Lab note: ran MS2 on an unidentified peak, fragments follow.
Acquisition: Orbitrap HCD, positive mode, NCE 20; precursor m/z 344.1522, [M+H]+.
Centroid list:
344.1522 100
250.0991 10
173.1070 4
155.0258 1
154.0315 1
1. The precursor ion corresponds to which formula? C19H23ClN3O+
2. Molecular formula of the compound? C19H22ClN3O
3. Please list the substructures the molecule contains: methoxy; tertiary amine; benzene ring; pyridine; pyrrolidine; aryl chloride
4. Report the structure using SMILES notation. COc1cccc(CN2CCC3CN(c4ccccn4)CC32)c1Cl
5. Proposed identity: 2-{1-[(2-chloro-3-methoxyphenyl)methyl]-octahydropyrrolo[2,3-c]pyrrol-5-yl}pyridine
